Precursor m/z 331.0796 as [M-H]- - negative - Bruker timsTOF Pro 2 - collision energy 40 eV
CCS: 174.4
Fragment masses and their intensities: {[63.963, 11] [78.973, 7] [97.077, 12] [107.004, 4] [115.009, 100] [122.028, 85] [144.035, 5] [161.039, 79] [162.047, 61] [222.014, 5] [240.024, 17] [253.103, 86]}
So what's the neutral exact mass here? 332.0864
Formula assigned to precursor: C13H19N2O4S2-
Identify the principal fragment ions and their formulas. 253.103 C12H17N2O2S-, 122.028 C3H8NO2S-, 115.009 C4H5NOS-
What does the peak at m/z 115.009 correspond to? C4H5NOS-
Provide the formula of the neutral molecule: C13H20N2O4S2
Functional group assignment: sulfonamide; benzene ring; piperidine
Can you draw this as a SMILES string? C1(NS(=O)(=O)Cc2ccccc2)CCN(S(C)(=O)=O)CC1
